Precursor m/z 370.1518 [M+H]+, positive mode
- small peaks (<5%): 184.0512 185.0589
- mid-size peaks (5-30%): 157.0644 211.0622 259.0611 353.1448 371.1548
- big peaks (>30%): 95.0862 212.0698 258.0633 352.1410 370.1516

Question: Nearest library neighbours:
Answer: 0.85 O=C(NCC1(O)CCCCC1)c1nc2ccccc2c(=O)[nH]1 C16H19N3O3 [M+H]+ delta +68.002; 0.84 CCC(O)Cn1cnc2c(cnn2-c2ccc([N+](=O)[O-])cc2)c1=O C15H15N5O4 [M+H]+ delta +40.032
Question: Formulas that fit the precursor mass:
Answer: C18H19N5O4 (+2.2 ppm), C16H24FN5S2 (-3.2 ppm), C13H20ClN9O2 (+4.5 ppm), C12H28N5O2PS2 (+6.3 ppm), C15H21ClFN7O (-9.5 ppm); 73 CHNOPSFCl formulas within 10 ppm
Question: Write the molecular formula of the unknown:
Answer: C18H19N5O4
Question: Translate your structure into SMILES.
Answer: O=c1c2cnn(-c3ccccc3[N+](=O)[O-])c2ncn1CC1(O)CCCCC1
Question: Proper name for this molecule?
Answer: 5-[(1-hydroxycyclohexyl)methyl]-1-(2-nitrophenyl)-1H,4H,5H-pyrazolo[3,4-d]pyrimidin-4-one
Question: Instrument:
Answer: Bruker timsTOF Pro 2
Question: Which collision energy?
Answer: 20/40/60 eV combined
Question: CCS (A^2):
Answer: 184.4
